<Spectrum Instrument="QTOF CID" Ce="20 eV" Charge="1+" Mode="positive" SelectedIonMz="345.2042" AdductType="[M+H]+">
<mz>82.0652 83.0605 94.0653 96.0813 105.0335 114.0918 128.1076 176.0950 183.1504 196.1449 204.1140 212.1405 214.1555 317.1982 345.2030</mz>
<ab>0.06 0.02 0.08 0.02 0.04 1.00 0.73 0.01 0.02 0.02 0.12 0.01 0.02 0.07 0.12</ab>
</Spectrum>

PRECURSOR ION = C17H25N6O2+
FRAGMENTS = 128.1076 C7H14NO+; 114.0918 C6H12NO+; 94.0653 C6H8N+; 82.0652 C5H8N+
FORMULA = C17H24N6O2
RDBE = 9
SMILES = C1(CN(C)C(=O)Cn2nnc(-c3ccccc3)n2)CC(OC)CN1C
